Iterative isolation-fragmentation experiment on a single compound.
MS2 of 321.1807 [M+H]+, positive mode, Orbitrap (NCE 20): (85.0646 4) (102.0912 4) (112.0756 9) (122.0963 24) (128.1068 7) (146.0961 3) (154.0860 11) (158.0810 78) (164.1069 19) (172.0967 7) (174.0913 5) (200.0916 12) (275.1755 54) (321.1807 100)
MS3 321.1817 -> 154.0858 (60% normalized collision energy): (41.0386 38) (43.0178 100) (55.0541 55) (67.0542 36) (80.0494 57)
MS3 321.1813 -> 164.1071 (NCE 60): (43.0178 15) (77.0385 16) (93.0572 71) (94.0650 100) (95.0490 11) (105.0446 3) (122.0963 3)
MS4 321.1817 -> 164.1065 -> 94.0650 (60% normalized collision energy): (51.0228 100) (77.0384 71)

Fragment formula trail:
C17H25N2O4+ -(C9H13NO2)-> C8H12NO2+
C17H25N2O4+ -(C7H11NO3)-> C10H14NO+ -(C4H6O)-> C6H8N+
What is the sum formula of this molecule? C17H24N2O4
Q: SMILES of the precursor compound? CCc1ccccc1NC(=O)CC(NCC1CCCO1)C(=O)O
